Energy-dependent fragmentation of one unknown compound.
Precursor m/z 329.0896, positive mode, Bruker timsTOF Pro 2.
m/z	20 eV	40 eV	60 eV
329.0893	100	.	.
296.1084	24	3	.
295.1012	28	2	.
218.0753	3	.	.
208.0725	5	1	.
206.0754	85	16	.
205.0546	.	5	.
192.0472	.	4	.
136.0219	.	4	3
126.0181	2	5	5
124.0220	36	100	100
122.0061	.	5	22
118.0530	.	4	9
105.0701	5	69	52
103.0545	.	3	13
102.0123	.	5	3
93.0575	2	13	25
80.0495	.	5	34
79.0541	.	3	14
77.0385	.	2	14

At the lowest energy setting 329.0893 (C16H17N4S2+) is the base peak; at the highest, 124.0220 (C6H6NS+) is.
Question: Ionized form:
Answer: [M+H]+
Question: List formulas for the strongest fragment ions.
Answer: 206.0754 C10H12N3S+; 124.0220 C6H6NS+; 122.0061 C6H4NS+; 105.0701 C8H9+; 103.0545 C8H7+; 93.0575 C6H7N+; 80.0495 C5H6N+; 79.0541 C6H7+
Question: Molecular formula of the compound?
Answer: C16H16N4S2
Question: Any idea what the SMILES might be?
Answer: c1ccc(CCNc2nnc(SCc3ccccn3)s2)cc1
